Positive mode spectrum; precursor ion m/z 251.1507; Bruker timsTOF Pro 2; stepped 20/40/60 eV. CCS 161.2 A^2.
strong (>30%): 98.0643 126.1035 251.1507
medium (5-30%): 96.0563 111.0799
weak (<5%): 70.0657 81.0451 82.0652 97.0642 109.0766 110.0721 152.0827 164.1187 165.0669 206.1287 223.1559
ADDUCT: [M+H]+
NEUTRAL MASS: 250.1430
PRECURSOR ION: C12H19N4O2+
FRAGMENTS: 223.1559 C11H19N4O+; 152.0827 C7H10N3O+; 126.1035 C6H12N3+; 96.0563 C4H6N3+; 70.0657 C4H8N+
NEUTRAL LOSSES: CO (carbon monoxide) to 223.1559
FORMULA: C12H18N4O2
RDBE: 6
GROUPS: amide, lactam, pyrazole
SMILES: CCc1cc(NC(=O)C2CCCC(=O)N2)n(C)n1
